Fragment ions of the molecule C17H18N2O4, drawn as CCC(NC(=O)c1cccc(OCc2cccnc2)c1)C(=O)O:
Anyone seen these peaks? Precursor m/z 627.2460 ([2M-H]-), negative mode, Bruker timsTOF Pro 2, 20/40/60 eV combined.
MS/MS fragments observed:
{"mass_to_charge": [313.1195,176.0716,190.0873,269.1297,162.0921], "relInt": [100,11,9,6,3], "ion": ["C17H17N2O4-","C10H10NO2-","C11H12NO2-","C16H17N2O2-","C10H12NO-"]}
